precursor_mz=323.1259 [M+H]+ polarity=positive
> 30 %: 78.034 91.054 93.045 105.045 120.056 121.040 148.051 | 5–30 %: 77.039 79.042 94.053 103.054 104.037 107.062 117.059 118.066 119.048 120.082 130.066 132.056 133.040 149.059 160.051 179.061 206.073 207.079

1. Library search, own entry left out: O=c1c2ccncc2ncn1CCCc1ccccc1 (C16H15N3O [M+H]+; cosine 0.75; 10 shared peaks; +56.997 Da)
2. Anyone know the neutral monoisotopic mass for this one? 322.1178
3. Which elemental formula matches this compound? C16H14N6O2
4. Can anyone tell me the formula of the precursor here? C16H15N6O2+
5. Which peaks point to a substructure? 77.039 = phenyl
6. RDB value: 13
7. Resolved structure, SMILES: Cc1cccc(-n2cc(C(=O)Nc3cnccc3C(N)=O)nn2)c1
8. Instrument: Bruker timsTOF Pro 2
9. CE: 60 eV
10. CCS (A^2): 185.4
